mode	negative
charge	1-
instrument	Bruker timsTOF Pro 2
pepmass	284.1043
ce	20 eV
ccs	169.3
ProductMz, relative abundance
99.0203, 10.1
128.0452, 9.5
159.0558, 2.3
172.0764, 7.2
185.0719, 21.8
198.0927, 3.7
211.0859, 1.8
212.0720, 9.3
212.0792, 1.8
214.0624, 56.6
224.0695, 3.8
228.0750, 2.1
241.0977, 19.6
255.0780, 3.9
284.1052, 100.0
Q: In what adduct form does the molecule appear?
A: [M-H]-
Q: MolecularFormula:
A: C15H15N3O3
Q: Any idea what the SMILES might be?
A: o1cccc1C(NC(=O)C1CNC(=O)N1)c1ccccc1
Q: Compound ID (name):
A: N-[(furan-2-yl)(phenyl)methyl]-2-oxoimidazolidine-4-carboxamide
